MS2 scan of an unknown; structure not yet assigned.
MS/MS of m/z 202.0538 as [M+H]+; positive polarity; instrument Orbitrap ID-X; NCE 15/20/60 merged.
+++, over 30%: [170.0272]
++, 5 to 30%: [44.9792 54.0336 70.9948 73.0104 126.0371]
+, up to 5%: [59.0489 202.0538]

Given [M+H]+, one obtains M = 202.0538 - 1.0073 = 201.0465 Da.
Only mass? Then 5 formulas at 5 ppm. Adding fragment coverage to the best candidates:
C6H5F2N5O +1.5 ppm, 60%
C8H9ClFN3 -1.9 ppm, 3%
C8H11NO3S +2.8 ppm, 100%
C5H12FNO4S -2.9 ppm, 30%
C6H13F2NS2 +3.9 ppm, 29%
A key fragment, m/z 126.0371, matches C6H8NS+ derived from C8H11NO3S and has no counterpart in C6H5F2N5O.
The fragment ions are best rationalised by C8H11NO3S (delta +2.8 ppm, RDBE 4).
Major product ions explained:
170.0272 C7H8NO2S+, loss of methanol (CH4O)
126.0371 C6H8NS+, loss of C2H4O3
Fragmentation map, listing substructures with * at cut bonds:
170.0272 *C(C)c1nc(C)c(C(=O)O)s1
126.0371 *c1sc(C(*)C)nc1C
The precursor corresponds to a C8H11NO3S species with structure COC(C)c1nc(C)c(C(=O)O)s1.
